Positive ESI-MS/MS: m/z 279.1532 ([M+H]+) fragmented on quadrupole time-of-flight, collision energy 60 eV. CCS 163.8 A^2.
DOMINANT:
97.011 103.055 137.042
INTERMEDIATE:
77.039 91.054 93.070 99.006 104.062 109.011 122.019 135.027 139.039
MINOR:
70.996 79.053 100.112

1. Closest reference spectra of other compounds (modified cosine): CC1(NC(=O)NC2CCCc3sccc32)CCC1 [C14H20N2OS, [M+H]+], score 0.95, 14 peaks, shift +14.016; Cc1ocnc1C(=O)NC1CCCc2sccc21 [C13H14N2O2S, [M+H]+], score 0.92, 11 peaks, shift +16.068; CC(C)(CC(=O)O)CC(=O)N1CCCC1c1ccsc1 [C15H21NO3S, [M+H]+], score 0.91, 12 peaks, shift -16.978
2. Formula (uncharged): C15H22N2OS
3. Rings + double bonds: 6
4. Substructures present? urea; thiophene
5. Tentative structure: CCC1(CNC(=O)NC2CCCc3sccc32)CC1
